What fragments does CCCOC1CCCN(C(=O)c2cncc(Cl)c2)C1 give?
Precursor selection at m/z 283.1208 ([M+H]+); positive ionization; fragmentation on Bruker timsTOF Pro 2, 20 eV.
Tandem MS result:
Tall: 139.9902 [C6H3ClNO+] 223.0636 [C11H12ClN2O+] 283.1213 [C14H20ClN2O2+]. Medium: 142.1230 [C8H16NO+].
